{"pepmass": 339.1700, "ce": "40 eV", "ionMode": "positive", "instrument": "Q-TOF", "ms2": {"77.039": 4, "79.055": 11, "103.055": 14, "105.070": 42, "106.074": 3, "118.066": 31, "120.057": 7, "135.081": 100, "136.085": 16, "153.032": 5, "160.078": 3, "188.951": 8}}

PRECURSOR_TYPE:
[M+H]+
Possible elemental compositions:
C20H22N2O3 (-0.9 ppm), C12H24ClFN6O2 (-1.8 ppm), C10H20F6N6 (-7.8 ppm), C15H28ClFN2OS (+9.6 ppm); 45 CHNOPSFCl formulas within 10 ppm
Molecular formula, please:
C20H22N2O3
Compound:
(2S)-1-acetyl-N-[1-(2-methoxyphenyl)ethyl]-2,3-dihydro-1H-indole-2-carboxamide
Report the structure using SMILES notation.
COc1ccccc1C(C)NC(=O)C1Cc2ccccc2N1C(C)=O
